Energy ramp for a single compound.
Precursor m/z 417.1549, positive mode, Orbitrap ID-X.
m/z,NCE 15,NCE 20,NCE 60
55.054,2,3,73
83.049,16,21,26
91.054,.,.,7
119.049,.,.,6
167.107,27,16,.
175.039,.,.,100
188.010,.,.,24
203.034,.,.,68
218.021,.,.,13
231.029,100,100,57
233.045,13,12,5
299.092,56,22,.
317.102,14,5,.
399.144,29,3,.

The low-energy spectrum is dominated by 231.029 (C12H7O5+), the high-energy spectrum by 175.039 (C10H7O3+).
Q: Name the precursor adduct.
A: [M+H]+
Q: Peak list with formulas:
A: 399.144 C22H23O7+, 317.102 C17H17O6+, 299.092 C17H15O5+, 233.045 C12H9O5+, 231.029 C12H7O5+, 218.021 C11H6O5+, 203.034 C11H7O4+, 188.010 C10H4O4+
Q: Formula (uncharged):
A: C22H24O8
Q: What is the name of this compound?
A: [3-Hydroxy-1-(4-methoxy-7-oxofuro[3,2-g]chromen-9-yl)oxy-3-methylbutan-2-yl] (E)-2-methylbut-2-enoate
Q: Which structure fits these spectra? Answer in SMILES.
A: CC=C(C)C(=O)OC(COc1c2occc2c(OC)c2ccc(=O)oc12)C(C)(C)O
